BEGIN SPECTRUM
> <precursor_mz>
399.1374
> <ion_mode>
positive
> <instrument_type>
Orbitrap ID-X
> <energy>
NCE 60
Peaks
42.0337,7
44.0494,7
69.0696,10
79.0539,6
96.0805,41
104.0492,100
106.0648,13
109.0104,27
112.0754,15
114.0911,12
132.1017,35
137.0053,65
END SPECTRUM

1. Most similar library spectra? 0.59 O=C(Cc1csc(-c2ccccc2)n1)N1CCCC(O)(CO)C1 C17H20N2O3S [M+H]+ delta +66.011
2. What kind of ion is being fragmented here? [M+H]+
3. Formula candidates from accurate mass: C21H22N2O4S (+0.2 ppm), C11H20F2N8O4S (+1.2 ppm), C14H22N8O2S2 (-1.5 ppm), C18H26ClF3O2S (+1.8 ppm); 87 CHNOPSFCl formulas within 5 ppm
4. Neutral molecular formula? C21H22N2O4S
5. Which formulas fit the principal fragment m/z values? 132.1017 C6H14NO2+; 112.0754 C6H10NO+; 106.0648 C7H8N+; 104.0492 C7H6N+; 96.0805 C6H10N+
6. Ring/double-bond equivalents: 12
7. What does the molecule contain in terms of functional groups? amide; alcohol; benzene ring; pyrrolidine
8. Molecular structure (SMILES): c12ccccc1c(=O)n(C(C(=O)N1CC(CO)C(CO)C1)c1ccccc1)s2
